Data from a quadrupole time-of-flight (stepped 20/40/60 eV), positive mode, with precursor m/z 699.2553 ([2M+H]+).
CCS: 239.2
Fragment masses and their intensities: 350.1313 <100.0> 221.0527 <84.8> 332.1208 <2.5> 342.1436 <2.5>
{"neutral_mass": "349.1238", "precursor_ion": "C34H35F4N6O6+", "fragments": "350.1313 C17H18F2N3O3+", "formula": "C17H17F2N3O3", "rdbe": "10", "groups": "carboxylic acid; amide; benzene ring; piperidine; pyrazole; aryl fluoride", "smiles": "Fc1cc(F)ccc1-c1nn(C)cc1C(=O)N1CCCC(C(=O)O)C1"}
